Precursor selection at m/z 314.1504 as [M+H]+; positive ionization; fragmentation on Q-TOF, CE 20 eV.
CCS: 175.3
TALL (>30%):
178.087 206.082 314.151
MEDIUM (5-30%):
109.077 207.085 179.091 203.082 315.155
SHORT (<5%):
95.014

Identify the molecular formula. C17H19N3O3. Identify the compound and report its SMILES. Cc1ncccc1NC(=O)C1CCCCN1C(=O)c1ccco1.
